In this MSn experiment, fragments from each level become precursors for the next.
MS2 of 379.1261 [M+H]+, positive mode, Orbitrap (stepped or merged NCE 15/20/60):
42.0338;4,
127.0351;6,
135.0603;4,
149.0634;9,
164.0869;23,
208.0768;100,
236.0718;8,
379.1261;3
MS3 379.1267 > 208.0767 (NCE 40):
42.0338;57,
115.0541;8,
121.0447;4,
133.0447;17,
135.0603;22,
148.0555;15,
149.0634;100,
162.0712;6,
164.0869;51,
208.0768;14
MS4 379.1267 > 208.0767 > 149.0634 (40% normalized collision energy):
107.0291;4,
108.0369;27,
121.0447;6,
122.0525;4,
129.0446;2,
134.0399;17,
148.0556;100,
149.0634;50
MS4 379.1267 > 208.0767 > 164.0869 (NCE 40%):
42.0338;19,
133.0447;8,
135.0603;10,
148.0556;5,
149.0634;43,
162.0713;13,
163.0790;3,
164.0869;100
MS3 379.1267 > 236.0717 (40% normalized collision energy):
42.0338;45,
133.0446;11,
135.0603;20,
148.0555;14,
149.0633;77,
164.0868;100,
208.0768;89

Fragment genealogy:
C19H18F3N2O3+ -(C8H7F2NO)-> C11H11FNO2+ -(C2H3O2)-> C9H8FN+
C19H18F3N2O3+ -(C8H7F2NO)-> C11H11FNO2+ -(CO2)-> C10H11FN+
C19H18F3N2O3+ -(C7H7F2N)-> C12H11FNO3+
Q: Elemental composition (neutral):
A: C19H17F3N2O3
Q: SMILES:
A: COC(=O)N1CCc2ccc(F)cc2C1C(=O)NCc1c(F)cccc1F
